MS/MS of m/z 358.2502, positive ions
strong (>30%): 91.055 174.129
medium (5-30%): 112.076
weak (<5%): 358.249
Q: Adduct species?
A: [M+H]+
Q: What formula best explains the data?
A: C21H31N3O2
Q: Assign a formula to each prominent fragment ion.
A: 174.129 C12H16N+, 112.076 C6H10NO+, 91.055 C7H7+
Q: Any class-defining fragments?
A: 91.055 = benzyl/tropylium
Q: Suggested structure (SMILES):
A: CC(=O)N1CCCC(C(=O)N(C)C2CCCN(Cc3ccccc3)C2)C1
Q: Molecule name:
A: 1-acetyl-N-(1-benzylpiperidin-3-yl)-N-methylpiperidine-3-carboxamide
Q: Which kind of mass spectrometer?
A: Bruker timsTOF Pro 2
Q: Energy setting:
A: 40 eV
Q: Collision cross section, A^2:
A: 183.2
